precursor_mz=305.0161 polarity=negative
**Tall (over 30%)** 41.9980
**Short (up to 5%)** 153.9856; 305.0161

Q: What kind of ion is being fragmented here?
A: [M-H]-
Q: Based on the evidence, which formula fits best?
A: C11H12ClFN2O3S
Q: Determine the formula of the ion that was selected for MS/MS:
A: C11H11ClFN2O3S-
Q: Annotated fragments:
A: 41.9980 CNO-
Q: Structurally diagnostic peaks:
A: 41.9980 = cyanate
Q: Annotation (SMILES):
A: O=C(NS(=O)(=O)N1CCCC1)c1ccc(F)c(Cl)c1
Q: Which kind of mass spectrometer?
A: Orbitrap ID-X
Q: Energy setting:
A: 60% (normalized)
